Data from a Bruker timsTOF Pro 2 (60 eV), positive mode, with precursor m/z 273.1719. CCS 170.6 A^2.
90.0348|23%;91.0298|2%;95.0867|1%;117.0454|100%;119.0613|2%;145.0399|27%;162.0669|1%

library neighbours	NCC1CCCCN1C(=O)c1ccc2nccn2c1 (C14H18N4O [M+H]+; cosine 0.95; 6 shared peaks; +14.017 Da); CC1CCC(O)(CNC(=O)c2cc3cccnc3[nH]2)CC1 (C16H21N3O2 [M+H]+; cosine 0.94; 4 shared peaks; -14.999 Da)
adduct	[M+H]+
formula	C15H20N4O
fragments	145.0399 C8H5N2O+; 117.0454 C7H5N2+
smiles	CC1CCCN(C(=O)c2ccc3nccn3c2)C1CN
